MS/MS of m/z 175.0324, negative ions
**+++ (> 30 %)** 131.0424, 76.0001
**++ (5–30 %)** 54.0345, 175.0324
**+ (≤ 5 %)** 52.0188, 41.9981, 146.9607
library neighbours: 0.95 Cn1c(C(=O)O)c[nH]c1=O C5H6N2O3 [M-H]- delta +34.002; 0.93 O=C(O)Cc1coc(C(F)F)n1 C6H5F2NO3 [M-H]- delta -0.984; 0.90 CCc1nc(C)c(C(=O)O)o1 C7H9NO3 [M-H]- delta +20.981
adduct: [M-H]-
formula: C6H6F2N2O2
precursor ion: C6H5F2N2O2-
neutral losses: CO2 (carbon dioxide) to 131.0424
rdbe: 4
name: 3-(DIFLUOROMETHYL)-1-METHYL-1H-PYRAZOLE-5-CARBOXYLIC ACID
smiles: C(=O)(O)c1cc(C(F)F)nn1C
instrument: Orbitrap ID-X
collision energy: NCE 15/20/60 merged
